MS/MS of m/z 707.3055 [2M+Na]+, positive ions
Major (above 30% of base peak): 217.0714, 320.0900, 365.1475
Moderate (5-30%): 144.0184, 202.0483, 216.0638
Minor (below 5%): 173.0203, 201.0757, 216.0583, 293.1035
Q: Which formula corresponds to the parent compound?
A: C19H22N2O4
Q: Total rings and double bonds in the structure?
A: 10
Q: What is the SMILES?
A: COc1cccc(C(=O)N(C)C)c1OCC(=O)Nc1ccc(C)cc1
Q: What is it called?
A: 3-methoxy-N,N-dimethyl-2-{[(4-methylphenyl)carbamoyl]methoxy}benzamide
Q: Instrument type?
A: Bruker timsTOF Pro 2
Q: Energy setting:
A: 60 eV
Q: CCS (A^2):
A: 259.9
